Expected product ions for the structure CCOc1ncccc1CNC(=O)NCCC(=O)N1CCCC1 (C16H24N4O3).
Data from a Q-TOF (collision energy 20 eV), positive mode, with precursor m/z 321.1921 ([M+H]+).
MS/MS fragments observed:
	{143.119, 100} C7H15N2O+
	{169.098, 76} C8H13N2O2+
	{136.077, 36} C8H10NO+
	{153.103, 26} C8H13N2O+
	{126.092, 13} C7H12NO+
	{250.119, 8} C12H16N3O3+
	{321.193, 5} C16H25N4O3+
	{108.045, 3} C6H6NO+
	{72.081, 2} C4H10N+
